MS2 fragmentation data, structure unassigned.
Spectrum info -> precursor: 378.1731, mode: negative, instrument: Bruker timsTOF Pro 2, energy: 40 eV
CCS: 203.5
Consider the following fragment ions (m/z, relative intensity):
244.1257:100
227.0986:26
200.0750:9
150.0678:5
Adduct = [M-H]-
Formula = C21H22FN5O
Name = 1-{2-[4-(3-fluorophenyl)-1H-imidazol-2-yl]piperidin-1-yl}-3-(pyrimidin-5-yl)propan-1-one
Smiles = O=C(CCc1cncnc1)N1CCCCC1c1ncc(-c2cccc(F)c2)[nH]1
